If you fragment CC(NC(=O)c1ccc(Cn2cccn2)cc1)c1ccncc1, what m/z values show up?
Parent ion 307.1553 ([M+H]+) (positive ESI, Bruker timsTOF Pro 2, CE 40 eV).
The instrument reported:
<peaks>
    m/z 91.055 intensité 100
    m/z 106.066 intensité 30
    m/z 121.077 intensité 19
    m/z 118.042 intensité 18
    m/z 157.077 intensité 9
    m/z 221.109 intensité 9
    m/z 239.118 intensité 8
    m/z 211.124 intensité 8
    m/z 185.072 intensité 7
    m/z 90.047 intensité 5
    m/z 134.061 intensité 4
    m/z 181.090 intensité 4
    m/z 105.034 intensité 4
    m/z 194.097 intensité 3
    m/z 147.056 intensité 3
    m/z 107.061 intensité 3
    m/z 80.050 intensité 2
    m/z 224.095 intensité 2
</peaks>
